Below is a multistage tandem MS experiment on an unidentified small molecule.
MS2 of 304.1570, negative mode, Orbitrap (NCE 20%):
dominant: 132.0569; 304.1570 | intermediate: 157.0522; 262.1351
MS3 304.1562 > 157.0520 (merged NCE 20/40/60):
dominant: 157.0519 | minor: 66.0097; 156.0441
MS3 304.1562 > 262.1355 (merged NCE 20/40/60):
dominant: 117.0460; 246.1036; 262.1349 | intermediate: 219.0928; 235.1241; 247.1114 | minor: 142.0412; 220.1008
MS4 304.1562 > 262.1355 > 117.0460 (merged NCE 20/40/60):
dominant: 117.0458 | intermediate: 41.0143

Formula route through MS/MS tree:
C18H18N5- -(C10H13N)-> C8H5N4-
C18H18N5- -(CH2N2)-> C17H16N3- -(C10H11N)-> C7H5N2-
- Which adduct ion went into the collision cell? [M-H]-
- Molecular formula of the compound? C18H19N5
- Best-matching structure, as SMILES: CC(C)c1ccc(C2N=C(N)Nc3nc4ccccc4n32)cc1
- So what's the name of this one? 4-[4-(propan-2-yl)phenyl]-4,10-dihydro[1,3,5]triazino[1,2-a]benzimidazol-2-amine
